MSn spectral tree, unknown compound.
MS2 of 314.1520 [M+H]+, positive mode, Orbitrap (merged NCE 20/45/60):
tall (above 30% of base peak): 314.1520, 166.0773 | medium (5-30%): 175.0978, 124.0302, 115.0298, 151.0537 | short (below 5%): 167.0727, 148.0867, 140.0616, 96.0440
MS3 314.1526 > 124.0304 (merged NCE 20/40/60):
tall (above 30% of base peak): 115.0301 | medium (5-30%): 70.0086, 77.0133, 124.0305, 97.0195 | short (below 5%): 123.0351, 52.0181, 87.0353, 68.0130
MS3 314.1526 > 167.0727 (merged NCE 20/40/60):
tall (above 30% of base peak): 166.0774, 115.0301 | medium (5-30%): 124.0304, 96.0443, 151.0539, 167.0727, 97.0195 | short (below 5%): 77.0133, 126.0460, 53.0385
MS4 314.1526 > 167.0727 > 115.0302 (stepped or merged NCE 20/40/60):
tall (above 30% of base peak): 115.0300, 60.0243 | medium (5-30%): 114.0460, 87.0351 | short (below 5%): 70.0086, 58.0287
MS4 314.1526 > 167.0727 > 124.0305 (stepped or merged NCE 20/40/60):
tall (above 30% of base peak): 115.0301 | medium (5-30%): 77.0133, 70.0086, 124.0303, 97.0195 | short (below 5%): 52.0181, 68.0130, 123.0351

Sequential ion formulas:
C15H17FN7+ -(C10H14N4)-> C5H3FN3+
C15H17FN7+ -(C8H9N3)-> C7H8FN4+ -(C2H5N)-> C5H3FN3+
{"formula": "C15H16FN7", "smiles": "Cc1cc(N2CCN(c3ncc(F)cn3)CC2)n2nccc2n1"}
